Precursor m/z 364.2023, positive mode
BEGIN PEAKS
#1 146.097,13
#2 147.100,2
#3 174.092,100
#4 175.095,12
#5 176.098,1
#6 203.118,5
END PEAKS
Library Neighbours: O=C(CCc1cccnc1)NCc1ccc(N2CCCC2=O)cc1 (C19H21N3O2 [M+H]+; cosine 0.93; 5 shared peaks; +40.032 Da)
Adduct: [M+H]+
Neutral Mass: 363.1947
Candidate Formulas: C22H25N3O2 (+1.0 ppm), C16H31Cl2N5 (-1.7 ppm), C15H30FN5S2 (+6.5 ppm); 42 CHNOPSFCl formulas within 10 ppm
Formula: C22H25N3O2
Groups: lactam; aniline nitrogen; benzene ring
Smiles: CN1C(=O)CCc2cc(CNc3cccc(N4CCCCC4=O)c3)ccc21
Instrument: Bruker timsTOF Pro 2
Collision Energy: 40 eV
Ccs: 190.1
